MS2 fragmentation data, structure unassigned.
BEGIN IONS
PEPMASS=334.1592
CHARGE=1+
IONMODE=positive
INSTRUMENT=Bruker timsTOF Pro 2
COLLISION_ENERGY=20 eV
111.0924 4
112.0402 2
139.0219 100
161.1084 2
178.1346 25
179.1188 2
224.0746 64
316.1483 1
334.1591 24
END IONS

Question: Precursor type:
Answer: [M+H]+
Question: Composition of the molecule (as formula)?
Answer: C17H23N3O2S
Question: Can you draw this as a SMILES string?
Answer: Cc1cc(C(=O)NC2CCOC2c2c(C)nn(C)c2C)c(C)s1
